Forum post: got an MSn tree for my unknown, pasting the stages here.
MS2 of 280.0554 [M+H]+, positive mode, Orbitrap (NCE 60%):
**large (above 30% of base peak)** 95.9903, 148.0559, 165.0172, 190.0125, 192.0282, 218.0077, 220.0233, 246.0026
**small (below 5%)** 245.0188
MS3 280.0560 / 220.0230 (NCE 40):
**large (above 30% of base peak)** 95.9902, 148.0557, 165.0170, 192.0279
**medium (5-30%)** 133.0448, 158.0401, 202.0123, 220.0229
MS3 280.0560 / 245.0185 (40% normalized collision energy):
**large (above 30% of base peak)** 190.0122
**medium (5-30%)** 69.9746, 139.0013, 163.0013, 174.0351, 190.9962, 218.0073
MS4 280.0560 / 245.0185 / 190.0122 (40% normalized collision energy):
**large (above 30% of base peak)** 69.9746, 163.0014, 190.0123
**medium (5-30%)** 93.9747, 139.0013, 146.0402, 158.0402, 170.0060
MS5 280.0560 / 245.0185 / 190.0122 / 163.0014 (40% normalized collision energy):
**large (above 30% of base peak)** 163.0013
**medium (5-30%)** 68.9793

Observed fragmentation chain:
C12H11FN3O2S+, minus CH4N2O gives C11H7FNOS+
C12H11FN3O2S+, minus H5NO gives C12H6FN2OS+, minus C2HNO gives C10H5FNS+, minus CHN gives C9H4FS+
Q: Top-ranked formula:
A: C12H10FN3O2S
Q: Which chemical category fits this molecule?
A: Thiophenes / Thiophene carboxylic acids and derivatives
Q: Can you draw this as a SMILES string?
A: NC(=O)Nc1sc(-c2ccc(F)cc2)cc1C(N)=O
Q: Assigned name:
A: TPCA-1
